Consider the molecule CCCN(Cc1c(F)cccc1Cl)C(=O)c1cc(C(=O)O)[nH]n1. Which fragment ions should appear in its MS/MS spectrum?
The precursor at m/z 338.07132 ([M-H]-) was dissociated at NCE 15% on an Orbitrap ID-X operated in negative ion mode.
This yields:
65.01394 , 8 "C3HN2-"
189.02169 , 51
217.01666 , 4
219.06859 , 4
246.07952 , 2 "C13H13ClN3-"
247.06342 , 2
253.05388 , 7
258.10387 , 6 "C14H13FN3O-"
261.00658 , 13 "C12H6ClN2O3-"
274.07456 , 100 "C14H13ClN3O-"
318.06442 , 50 "C15H13ClN3O3-"
